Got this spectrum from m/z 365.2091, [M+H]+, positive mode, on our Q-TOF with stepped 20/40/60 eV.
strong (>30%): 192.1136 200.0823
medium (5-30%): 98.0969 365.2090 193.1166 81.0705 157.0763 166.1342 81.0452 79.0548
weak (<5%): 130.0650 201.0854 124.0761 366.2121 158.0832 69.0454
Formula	C20H24N6O
Smiles	Cc1nn(-c2ccccc2)cc1NC(=O)N1CCC(Cn2cccn2)CC1
